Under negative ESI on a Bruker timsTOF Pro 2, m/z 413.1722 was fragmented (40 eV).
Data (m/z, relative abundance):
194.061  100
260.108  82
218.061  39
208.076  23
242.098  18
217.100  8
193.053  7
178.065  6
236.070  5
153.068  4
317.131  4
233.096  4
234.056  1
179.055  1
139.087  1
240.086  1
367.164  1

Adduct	[M+HCOO]-
Formula	C21H24N2O4
Fragments	260.108 C18H14NO-; 236.070 C15H10NO2-; 218.061 C15H8NO-; 217.100 C12H13N2O2-; 208.076 C14H10NO-; 194.061 C13H8NO-; 178.065 C13H8N-; 153.068 C7H9N2O2-
Groups	amide, alcohol, methoxy, benzene ring, pyrrolidine
Name	rac-2-[(3R,4S)-4-hydroxy-1-{2'-methoxy-[1,1'-biphenyl]-2-carbonyl}pyrrolidin-3-yl]-N-methylacetamide
Smiles	CNC(=O)CC1CN(C(=O)c2ccccc2-c2ccccc2OC)CC1O
